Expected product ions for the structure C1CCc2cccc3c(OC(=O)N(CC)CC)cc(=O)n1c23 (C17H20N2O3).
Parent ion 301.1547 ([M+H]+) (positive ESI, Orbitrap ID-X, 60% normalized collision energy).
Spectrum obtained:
44.013 30
72.044 100 C3H6NO+
100.075 23 C5H10NO+
174.055 2 C10H8NO2+
202.086 5 C12H12NO2+
